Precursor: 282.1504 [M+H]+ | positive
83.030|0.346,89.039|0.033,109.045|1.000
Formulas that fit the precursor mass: C8H20FN7OS (-1.0 ppm), C15H20FNO3 (+1.4 ppm), C11H19N7S (+3.1 ppm), C10H21ClFN5O (+4.5 ppm); 16 CHNOPSFCl formulas within 10 ppm. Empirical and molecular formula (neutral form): C15H20FNO3. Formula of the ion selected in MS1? C15H21FNO3+. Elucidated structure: COC(=O)CN(Cc1cccc(F)c1)CC1CCCO1. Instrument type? Bruker timsTOF Pro 2. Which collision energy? 60 eV. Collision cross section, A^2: 162.6.
